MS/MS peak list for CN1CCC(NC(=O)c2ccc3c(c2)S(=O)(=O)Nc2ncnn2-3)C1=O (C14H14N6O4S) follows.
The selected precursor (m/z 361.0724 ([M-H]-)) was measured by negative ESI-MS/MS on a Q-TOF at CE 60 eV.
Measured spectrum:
118.0294/4 <C7H4NO->
119.9911/4 <C6H2NS->
129.0332/4
130.0412/3
132.0333/3
155.0365/5 <C8H3N4->
156.0442/100
157.0515/54
182.0473/66 <C9H4N5->
195.0541/7
200.0571/15 <C9H6N5O->
273.0983/5
Ion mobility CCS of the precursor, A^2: 186.5
